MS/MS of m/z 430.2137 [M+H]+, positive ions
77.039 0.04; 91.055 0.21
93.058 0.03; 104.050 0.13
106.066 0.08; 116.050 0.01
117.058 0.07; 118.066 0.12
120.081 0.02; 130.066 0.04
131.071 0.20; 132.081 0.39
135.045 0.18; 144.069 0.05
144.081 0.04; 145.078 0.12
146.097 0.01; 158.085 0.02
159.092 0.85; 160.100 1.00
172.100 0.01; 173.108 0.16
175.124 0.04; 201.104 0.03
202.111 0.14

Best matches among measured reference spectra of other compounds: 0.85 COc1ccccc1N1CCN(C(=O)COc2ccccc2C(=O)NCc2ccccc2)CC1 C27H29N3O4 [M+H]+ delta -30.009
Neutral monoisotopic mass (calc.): 429.2052
Formula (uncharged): C26H27N3O3
Give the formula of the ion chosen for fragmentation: C26H28N3O3+
Identify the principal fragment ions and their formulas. 160.100 C10H12N2+, 159.092 C10H11N2+, 132.081 C9H10N+
Functional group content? amide; aniline nitrogen; benzene ring; piperazine
Structure, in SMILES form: O=C(NCc1ccccc1)c1ccccc1OCC(=O)N1CCN(c2ccccc2)CC1
Instrument: Bruker timsTOF Pro 2
Which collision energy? 60 eV
CCS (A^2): 213.7
